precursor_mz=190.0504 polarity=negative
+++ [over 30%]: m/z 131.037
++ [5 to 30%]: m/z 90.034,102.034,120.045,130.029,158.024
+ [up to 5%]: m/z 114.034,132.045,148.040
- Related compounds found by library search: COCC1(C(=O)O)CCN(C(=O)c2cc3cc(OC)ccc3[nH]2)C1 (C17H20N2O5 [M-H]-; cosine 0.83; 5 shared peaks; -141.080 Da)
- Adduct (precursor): [M-H]-
- What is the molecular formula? C10H9NO3
- Peak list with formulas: 158.024 C9H4NO2-, 148.040 C8H6NO2-, 132.045 C8H6NO-, 131.037 C8H5NO-, 130.029 C8H4NO-, 114.034 C8H4N-, 102.034 C7H4N-
- Pathway/superclass/class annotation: Alkaloids; Tryptophan alkaloids; Simple indole alkaloids
- Compound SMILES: COC(=O)c1c[nH]c2ccc(O)cc12
- Name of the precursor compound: Methyl 5-hydroxy-1H-indole-3-carboxylate
- Which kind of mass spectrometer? Orbitrap ID-X
- Energy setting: 60% (normalized)
